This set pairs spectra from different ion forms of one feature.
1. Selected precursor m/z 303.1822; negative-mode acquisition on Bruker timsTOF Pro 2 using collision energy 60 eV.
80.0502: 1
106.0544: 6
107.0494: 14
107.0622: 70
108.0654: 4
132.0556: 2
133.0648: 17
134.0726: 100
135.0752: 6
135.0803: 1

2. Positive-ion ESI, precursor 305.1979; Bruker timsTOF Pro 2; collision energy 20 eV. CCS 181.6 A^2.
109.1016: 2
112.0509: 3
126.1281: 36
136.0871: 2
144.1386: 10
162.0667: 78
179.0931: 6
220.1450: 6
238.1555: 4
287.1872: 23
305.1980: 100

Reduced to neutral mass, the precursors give 304.1895 from 303.1822 as [M-H]-; 304.1906 from 305.1979 as [M+H]+.
1. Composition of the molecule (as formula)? C16H24N4O2
2. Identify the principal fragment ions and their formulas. from the [M-H]- precursor, 134.0726 C7H8N3-; 133.0648 C9H9O-; 107.0622 C6H7N2-; 106.0544 C6H6N2-
3. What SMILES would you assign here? O=C(NCC1(O)CCCCCC1)Nc1cnc(C2CC2)nc1
4. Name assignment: 3-(2-cyclopropylpyrimidin-5-yl)-1-[(1-hydroxycycloheptyl)methyl]urea
